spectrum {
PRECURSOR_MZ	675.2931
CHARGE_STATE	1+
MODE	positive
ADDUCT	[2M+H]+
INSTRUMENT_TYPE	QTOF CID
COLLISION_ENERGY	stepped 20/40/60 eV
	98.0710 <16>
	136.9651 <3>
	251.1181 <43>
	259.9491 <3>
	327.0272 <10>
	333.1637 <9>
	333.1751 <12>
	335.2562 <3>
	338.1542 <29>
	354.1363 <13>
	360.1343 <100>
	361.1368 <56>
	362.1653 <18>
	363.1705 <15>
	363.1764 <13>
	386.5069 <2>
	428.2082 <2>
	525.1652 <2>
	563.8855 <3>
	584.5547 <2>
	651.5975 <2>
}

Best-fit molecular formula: C19H19N3O3
For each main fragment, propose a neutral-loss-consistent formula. 251.1181 C16H15N2O+
Proposed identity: methyl N-{[4-(1-methyl-1H-indole-4-amido)phenyl]methyl}carbamate
SMILES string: COC(=O)NCc1ccc(NC(=O)c2cccc3c2ccn3C)cc1
